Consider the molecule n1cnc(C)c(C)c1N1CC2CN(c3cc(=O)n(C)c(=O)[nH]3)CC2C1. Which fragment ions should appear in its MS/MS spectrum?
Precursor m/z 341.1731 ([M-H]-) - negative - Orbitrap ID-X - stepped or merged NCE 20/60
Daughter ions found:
(41.9982,6) (54.0345,3) (64.0063,5) (79.0298,11) (122.0721,5) (125.0353,6) (162.1033,17) (341.1732,100)
